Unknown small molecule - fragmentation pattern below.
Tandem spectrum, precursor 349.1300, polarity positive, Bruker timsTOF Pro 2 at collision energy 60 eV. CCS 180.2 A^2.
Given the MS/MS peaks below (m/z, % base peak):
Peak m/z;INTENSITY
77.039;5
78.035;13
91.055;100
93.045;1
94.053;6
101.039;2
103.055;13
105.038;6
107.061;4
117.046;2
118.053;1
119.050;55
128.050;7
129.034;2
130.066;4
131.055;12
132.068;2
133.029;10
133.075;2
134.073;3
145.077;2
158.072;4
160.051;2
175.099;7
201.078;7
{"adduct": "[M+H]+", "neutral_mass": "348.1222", "precursor_ion": "C19H17N4O3+", "fragments": "133.029 C8H5O2+; 119.050 C8H7O+; 103.055 C8H7+; 91.055 C7H7+; 78.035 C5H4N+", "diagnostic_ions": "91.055 = benzyl/tropylium; 77.039 = phenyl", "formula": "C19H16N4O3", "smiles": "Cc1cc(NC(=O)C2Cc3ccccc3C(=O)O2)n(-c2ccccn2)n1"}
